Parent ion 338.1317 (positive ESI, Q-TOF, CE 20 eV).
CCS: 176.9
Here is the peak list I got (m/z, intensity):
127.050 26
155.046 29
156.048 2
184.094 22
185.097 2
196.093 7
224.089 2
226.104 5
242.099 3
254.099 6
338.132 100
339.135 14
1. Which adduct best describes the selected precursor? [M+H]+
2. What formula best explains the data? C16H17F2N3O3
3. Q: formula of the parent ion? C16H18F2N3O3+
4. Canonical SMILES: Cc1noc(COCC(=O)N2CCC(c3c(F)cccc3F)C2)n1
5. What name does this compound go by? 1-[3-(2,6-difluorophenyl)pyrrolidin-1-yl]-2-[(3-methyl-1,2,4-oxadiazol-5-yl)methoxy]ethan-1-one
